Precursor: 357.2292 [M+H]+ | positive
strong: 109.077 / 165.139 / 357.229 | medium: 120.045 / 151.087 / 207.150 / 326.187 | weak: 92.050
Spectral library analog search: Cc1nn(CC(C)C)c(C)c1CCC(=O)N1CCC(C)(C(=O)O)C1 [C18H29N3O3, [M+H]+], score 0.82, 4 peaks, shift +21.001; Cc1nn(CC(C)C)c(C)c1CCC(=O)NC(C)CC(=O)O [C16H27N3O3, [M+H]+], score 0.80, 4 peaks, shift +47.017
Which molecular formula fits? C20H28N4O2
Proposed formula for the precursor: C20H29N4O2+
Q: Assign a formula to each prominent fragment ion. 326.187 C19H24N3O2+, 165.139 C10H17N2+, 109.077 C6H9N2+
Connectivity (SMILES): CNC(=O)c1ccccc1NC(=O)CCc1c(C)nn(CC(C)C)c1C
Instrument: Bruker timsTOF Pro 2
Energy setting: stepped 20/40/60 eV
Collision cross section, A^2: 182.7
